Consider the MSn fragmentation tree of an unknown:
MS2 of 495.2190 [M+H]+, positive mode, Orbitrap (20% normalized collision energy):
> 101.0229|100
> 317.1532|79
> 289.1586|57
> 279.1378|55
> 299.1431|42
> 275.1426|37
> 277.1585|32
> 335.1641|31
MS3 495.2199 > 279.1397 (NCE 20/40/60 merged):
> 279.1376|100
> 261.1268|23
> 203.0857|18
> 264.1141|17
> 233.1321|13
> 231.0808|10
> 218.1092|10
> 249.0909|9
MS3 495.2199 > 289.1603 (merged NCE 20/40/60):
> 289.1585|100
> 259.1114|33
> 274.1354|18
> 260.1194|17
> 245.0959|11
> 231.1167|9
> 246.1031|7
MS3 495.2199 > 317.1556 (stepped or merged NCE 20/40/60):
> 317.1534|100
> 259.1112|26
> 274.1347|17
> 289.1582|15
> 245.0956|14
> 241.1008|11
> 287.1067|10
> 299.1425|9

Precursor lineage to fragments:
C26H33F2O7+ -(C8H11FO5)-> C18H22FO2+
C26H33F2O7+ -(C10H10O3)-> C16H23F2O4+
Proposed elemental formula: C26H32F2O7. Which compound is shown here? Diflorasone diacetate. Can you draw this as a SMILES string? CC(=O)OCC(=O)C1(OC(C)=O)C(C)CC2C3CC(F)C4=CC(=O)C=CC4(C)C3(F)C(O)CC21C.
